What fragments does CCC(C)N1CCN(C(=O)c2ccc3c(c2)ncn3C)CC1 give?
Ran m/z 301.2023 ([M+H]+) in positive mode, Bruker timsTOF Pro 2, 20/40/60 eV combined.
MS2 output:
• '90.0342','4'
• '104.0500','4'
• '116.0374','6'
• '131.0612','36'
• '159.0570','100'
• '301.2035','18'
CCS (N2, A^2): 179.5
